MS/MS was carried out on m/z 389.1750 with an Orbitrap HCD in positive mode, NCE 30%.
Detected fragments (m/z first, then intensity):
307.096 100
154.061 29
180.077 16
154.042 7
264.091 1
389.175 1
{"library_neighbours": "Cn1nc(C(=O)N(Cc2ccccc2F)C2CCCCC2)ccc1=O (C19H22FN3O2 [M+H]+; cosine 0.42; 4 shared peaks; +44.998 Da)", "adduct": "[M+H]+", "formula": "C20H25ClN4O2", "class": "Organoheterocyclic compounds > Diazinanes > Piperazines", "groups": "aniline nitrogen, benzene ring, piperazine, pyrimidine, aryl chloride", "smiles": "O=c1cc(N2CCN(c3cccc(Cl)c3)CC2)[nH]c(=O)n1C1CCCCC1"}
